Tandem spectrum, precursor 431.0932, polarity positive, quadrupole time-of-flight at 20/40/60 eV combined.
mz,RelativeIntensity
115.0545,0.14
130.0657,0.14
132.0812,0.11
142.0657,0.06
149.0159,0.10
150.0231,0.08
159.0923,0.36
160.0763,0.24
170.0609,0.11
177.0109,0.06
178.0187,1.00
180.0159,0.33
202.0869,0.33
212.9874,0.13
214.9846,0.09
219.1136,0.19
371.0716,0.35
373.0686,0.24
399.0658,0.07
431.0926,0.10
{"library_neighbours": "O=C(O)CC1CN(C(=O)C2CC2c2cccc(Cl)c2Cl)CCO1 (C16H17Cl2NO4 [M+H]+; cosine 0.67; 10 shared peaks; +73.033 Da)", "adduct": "[M+H]+", "neutral_mass": "430.0851", "candidate_formulas": "C18H20F6OS2 (-0.1 ppm), C11H25Cl2FN4O6S (+0.8 ppm), C12H20ClF5N4O3S (-1.3 ppm), C17H13F2N8O2P (-1.8 ppm), C22H20Cl2N2O3 (+1.9 ppm); 312 CHNOPSFCl formulas within 10 ppm", "formula": "C22H20Cl2N2O3", "smiles": "COC(=O)C(Cc1c[nH]c2ccccc12)NC(=O)C1CC1c1ccc(Cl)cc1Cl"}
